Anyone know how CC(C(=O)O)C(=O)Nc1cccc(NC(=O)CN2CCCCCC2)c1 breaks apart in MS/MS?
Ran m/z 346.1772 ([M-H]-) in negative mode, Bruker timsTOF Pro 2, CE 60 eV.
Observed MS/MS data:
strong (>30%): 107.0606
medium (5-30%): 106.0525 246.1604
weak (<5%): 91.0296 155.1200 90.0344
CCS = 199.0
